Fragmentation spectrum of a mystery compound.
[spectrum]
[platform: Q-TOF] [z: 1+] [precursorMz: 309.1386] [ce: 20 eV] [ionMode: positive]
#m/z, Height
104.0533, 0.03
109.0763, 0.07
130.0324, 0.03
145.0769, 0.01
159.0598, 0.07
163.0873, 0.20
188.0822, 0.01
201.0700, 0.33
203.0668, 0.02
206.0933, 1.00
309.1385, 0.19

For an [M+H]+ ion, the uncharged species has mass 309.1386 - 1.0073 = 308.1313 Da.
Searched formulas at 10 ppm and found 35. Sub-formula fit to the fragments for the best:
C14H20N4O2S +2.0 ppm, 100%
C12H25N2O3PS -3.3 ppm, 87%
C9H21ClN8S +4.8 ppm, 93%
C15H21N2O3P +7.6 ppm, 91%
C14H17FN4O3 +9.3 ppm, 95%
Annotation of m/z 130.0324 as C5H8NOS+ requires C14H20N4O2S; C14H17FN4O3 cannot supply it.
C14H20N4O2S accounts for the largest share of fragment intensity and is selected (+2.0 ppm, RDBE 7).
Explained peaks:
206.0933 C10H12N3O2+, loss of C4H9NS
201.0700 C8H13N2O2S+, loss of C6H8N2
163.0873 C9H11N2O+, loss of C5H10N2OS
159.0598 C6H11N2OS+, loss of C8H10N2O
130.0324 C5H8NOS+, loss of C9H13N3O
109.0763 C6H9N2+, loss of C8H12N2O2S
104.0533 C4H10NS+, loss of C10H11N3O2
Observed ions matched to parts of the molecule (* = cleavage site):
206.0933 *C(=O)NCCC(=O)Nc1ccc(C)cn1
201.0700 *C(=O)CCNC(=O)N1CCSCC1
163.0873 *CCC(=O)Nc1ccc(C)cn1
159.0598 *CNC(=O)N1CCSCC1
Confirmed: S1CCN(C(=O)NCCC(=O)Nc2ccc(C)cn2)CC1 (C14H20N4O2S).
